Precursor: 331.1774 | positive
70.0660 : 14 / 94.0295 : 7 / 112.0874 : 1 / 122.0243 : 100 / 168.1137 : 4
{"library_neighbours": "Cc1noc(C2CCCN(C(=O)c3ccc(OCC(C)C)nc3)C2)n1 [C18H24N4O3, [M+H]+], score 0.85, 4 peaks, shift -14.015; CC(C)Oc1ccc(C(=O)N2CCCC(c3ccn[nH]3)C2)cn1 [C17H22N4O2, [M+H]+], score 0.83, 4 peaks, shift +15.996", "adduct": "[M+H]+", "formula": "C17H22N4O3", "fragments": "168.1137 C8H14N3O+; 122.0243 C6H4NO2+; 94.0295 C5H4NO+; 70.0660 C4H8N+", "diagnostic_ions": "70.0660 = pyrrolinium (proline/pyrrolidine immonium)", "smiles": "CCc1nc(C2CCCN2C(=O)c2ccc(OC(C)C)nc2)no1", "instrument": "Bruker timsTOF Pro 2", "collision_energy": "40 eV", "ccs": "183.9"}
